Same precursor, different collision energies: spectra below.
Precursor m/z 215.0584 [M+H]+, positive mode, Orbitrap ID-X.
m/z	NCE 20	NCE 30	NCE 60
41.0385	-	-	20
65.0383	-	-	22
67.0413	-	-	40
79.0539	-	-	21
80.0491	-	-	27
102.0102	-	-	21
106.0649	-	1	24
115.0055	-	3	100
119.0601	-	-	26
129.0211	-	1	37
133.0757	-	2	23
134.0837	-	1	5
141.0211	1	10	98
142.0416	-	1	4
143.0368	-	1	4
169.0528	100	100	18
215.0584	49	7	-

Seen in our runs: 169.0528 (C8H10ClN2+) tops the low-energy scan, 115.0055 (C4H4ClN2+) tops the high-energy scan.
Q: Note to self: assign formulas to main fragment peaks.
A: 169.0528 C8H10ClN2+; 141.0211 C6H6ClN2+; 133.0757 C8H9N2+; 129.0211 C5H6ClN2+; 119.0601 C7H7N2+; 115.0055 C4H4ClN2+; 41.0385 C3H5+
Q: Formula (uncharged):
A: C9H11ClN2O2
Q: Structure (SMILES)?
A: CC(C(=O)O)n1cc(Cl)c(C2CC2)n1
Q: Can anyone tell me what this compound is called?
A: 2-(4-chloro-3-cyclopropyl-1H-pyrazol-1-yl)propanoic acid
